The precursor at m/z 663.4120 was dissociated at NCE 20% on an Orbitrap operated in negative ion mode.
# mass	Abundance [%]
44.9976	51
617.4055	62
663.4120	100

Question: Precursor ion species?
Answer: [M+HCOO]-
Question: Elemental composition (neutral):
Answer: C36H58O8
Question: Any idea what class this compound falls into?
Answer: Lipids and lipid-like molecules / Prenol lipids
Question: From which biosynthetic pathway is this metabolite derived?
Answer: Terpenoids / Triterpenoids / Oleanane triterpenoids
Question: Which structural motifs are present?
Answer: alcohol; glycoside
Question: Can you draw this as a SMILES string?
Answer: C1(OC2OC(C)C(O)C(O)C2O)CCC2(C)C(CCC3(C)C2C=CC24OCC5(CCC(C)(C)CC52)C(O)CC34C)C1(C)CO
Question: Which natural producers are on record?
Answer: Bupleurum chinense, Bupleurum marginatum
